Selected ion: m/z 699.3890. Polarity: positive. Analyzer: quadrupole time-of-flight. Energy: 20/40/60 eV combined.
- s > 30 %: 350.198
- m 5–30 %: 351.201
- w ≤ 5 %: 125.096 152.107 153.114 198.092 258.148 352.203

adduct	[2M+H]+
formula	C20H23N5O
precursor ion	C40H47N10O2+
fragments	350.198 C20H24N5O+, 198.092 C13H12NO+
rdbe	12
smiles	CCc1nnc2n1CCN(Cc1ccc(OCc3ccccn3)cc1)C2
